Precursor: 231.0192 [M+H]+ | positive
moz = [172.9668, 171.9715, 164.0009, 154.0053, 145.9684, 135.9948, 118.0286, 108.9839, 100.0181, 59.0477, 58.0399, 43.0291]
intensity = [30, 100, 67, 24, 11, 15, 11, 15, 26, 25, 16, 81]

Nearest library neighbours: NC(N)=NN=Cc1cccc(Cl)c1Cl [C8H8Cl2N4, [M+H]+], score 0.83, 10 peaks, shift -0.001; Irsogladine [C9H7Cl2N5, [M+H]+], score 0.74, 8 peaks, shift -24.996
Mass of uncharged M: 230.0126
Which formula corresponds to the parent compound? C8H8Cl2N4
Interpreted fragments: 171.9715 C7H4Cl2N+, 100.0181 C7H2N+, 59.0477 CH5N3+, 58.0399 CH4N3+, 43.0291 CH3N2+
What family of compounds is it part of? Benzene and substituted derivatives / Halobenzenes
Any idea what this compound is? guanabenz
Elucidated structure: c1ccc(Cl)c(C=NN=C(N)N)c1Cl
MS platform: Orbitrap ID-X
Which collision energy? NCE 60
